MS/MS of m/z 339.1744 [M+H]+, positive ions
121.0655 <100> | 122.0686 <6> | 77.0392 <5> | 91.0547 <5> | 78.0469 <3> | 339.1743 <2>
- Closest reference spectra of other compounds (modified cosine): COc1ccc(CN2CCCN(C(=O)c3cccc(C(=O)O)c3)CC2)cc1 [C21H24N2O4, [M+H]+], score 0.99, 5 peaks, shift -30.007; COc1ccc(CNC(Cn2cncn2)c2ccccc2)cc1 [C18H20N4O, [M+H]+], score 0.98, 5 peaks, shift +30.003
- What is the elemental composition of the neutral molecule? C17H26N2O3S
- Canonical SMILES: COc1ccc(CN2CCCN(S(=O)(=O)CC3CC3)CC2)cc1
- Title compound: 1-cyclopropylmethanesulfonyl-4-[(4-methoxyphenyl)methyl]-1,4-diazepane
- Instrument: Bruker timsTOF Pro 2
- Energy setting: stepped 20/40/60 eV
- CCS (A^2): 179.1
